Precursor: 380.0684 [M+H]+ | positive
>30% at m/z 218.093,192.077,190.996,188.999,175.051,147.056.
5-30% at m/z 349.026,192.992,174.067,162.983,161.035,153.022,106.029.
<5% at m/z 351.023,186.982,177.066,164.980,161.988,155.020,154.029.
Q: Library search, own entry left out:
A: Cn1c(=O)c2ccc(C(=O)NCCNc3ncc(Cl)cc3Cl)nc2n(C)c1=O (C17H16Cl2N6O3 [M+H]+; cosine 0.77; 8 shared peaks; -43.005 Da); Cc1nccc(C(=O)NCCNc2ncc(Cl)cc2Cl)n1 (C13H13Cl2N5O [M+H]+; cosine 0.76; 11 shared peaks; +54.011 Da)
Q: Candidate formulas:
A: C18H16F2NO2PS (+1.0 ppm), C16H15Cl2N5O2 (+2.2 ppm), C12H7F2N9O4 (+5.8 ppm); 158 CHNOPSFCl formulas within 10 ppm
Q: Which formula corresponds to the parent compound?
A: C16H15Cl2N5O2
Q: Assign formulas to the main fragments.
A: 218.093 C11H12N3O2+; 192.077 C9H10N3O2+; 188.999 C7H7Cl2N2+; 175.051 C9H7N2O2+; 147.056 C8H7N2O+
Q: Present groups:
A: amide; pyridine; aryl chloride
Q: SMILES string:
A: Cc1cc(C(=O)NCCNc2ncc(Cl)cc2Cl)c2c(C)noc2n1
Q: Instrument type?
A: Bruker timsTOF Pro 2
Q: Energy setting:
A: 40 eV
Q: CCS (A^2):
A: 190.1
